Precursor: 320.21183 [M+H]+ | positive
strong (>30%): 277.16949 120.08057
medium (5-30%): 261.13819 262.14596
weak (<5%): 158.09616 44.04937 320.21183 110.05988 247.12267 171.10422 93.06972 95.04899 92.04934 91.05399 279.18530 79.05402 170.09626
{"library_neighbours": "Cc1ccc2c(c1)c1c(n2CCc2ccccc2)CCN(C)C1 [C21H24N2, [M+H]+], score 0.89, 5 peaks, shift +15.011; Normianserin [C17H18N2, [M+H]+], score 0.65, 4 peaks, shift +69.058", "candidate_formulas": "C13H26F5N3 (-0.4 ppm), C21H25N3 (-0.9 ppm), C18H26FN3O (-4.5 ppm); 6 CHNOPSFCl formulas within 5 ppm", "formula": "C21H25N3", "fragments": "277.16949 C19H21N2+, 262.14596 C18H18N2+, 261.13819 C18H17N2+, 158.09616 C11H12N+, 120.08057 C8H10N+", "class": "Indoles and derivatives / N-alkylindoles", "smiles": "Cc1ccc2c(c1)c1c(n2CCc2ccc(C)nc2)CCN(C)C1", "name": "Dimebolin", "instrument": "Orbitrap ID-X", "collision_energy": "NCE 20/30/60 merged"}
